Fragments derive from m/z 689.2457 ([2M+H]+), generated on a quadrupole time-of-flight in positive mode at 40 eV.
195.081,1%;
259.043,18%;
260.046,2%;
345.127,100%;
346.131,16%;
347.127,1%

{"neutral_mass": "344.1195", "formula": "C18H20N2O3S", "fragments": "259.043 C14H11O3S+", "groups": "amide; sulfone; primary amine; benzene ring; pyrrolidine", "smiles": "NC1CCN(C(=O)c2ccccc2CS(=O)(=O)c2ccccc2)C1", "name": "1-{2-[(benzenesulfonyl)methyl]benzoyl}pyrrolidin-3-amine"}
